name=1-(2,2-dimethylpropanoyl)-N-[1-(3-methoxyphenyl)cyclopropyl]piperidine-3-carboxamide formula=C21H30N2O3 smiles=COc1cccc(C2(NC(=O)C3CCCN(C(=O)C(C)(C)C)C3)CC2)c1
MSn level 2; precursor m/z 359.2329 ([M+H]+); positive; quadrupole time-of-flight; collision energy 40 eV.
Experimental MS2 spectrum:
MZ:
84.081; 91.054; 107.050; 112.076; 115.055; 117.071; 119.086; 147.081; 159.081; 164.108; 168.139; 196.134; 240.139; 242.142; 257.166; 275.176
intensity:
28; 23; 5; 34; 4; 8; 6; 52; 7; 100; 73; 20; 8; 5; 55; 8
CCS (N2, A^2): 186.1
